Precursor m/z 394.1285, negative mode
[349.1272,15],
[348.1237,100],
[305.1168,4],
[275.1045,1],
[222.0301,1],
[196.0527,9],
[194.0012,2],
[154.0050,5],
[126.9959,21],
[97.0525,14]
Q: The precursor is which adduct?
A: [M+HCOO]-
Q: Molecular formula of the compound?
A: C16H20ClN5O2
Q: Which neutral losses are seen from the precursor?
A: CH2O2 (formic acid from the adduct) to 348.1237
Q: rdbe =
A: 9
Q: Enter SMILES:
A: c1nnc(CNC(=O)NC2CCCOc3cc(Cl)ccc32)n1CC
Q: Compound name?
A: 1-(8-chloro-2,3,4,5-tetrahydro-1-benzoxepin-5-yl)-3-[(4-ethyl-4H-1,2,4-triazol-3-yl)methyl]urea
Q: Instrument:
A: Bruker timsTOF Pro 2
Q: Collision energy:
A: 20/40/60 eV combined
Q: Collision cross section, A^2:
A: 192.4
